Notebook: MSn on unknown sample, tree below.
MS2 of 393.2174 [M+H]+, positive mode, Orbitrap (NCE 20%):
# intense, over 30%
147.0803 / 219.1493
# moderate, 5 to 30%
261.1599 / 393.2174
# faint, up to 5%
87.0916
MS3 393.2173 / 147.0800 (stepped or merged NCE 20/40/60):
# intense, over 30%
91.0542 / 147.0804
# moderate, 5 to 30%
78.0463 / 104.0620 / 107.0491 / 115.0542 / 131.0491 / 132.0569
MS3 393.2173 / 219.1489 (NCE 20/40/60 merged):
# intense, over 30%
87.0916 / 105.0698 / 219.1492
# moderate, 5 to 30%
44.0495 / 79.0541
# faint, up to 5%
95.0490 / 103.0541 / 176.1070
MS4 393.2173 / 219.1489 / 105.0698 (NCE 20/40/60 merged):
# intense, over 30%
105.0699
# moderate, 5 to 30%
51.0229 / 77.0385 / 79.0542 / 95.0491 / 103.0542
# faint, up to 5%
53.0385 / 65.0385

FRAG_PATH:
C24H29N2O3+, minus C14H18N2O2 gives C10H11O+
C24H29N2O3+, minus C11H10O2 gives C13H19N2O+, minus C5H10N2O gives C8H9+
Give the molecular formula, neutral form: C24H28N2O3
Structure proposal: COc1cccc2c1C(C(=O)N1CCN(C(=O)Cc3ccccc3C)CC1)CC2
